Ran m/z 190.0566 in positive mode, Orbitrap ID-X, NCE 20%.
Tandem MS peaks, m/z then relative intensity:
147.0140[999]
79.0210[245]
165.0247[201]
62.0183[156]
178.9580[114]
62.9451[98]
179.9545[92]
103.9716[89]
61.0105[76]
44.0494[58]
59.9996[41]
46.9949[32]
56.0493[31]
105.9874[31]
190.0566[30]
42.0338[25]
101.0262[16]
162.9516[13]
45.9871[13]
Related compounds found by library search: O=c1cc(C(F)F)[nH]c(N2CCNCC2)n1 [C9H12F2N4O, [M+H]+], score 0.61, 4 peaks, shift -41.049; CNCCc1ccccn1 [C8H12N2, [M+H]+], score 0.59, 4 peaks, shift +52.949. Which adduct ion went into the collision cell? [M+H]+. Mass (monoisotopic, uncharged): 189.0490. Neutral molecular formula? C6H12N3PS. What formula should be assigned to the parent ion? C6H13N3PS+. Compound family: Organic acids and derivatives / Organic thiophosphoric acids and derivatives. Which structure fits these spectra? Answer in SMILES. S=P(N1CC1)(N1CC1)N1CC1. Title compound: thiotepa.
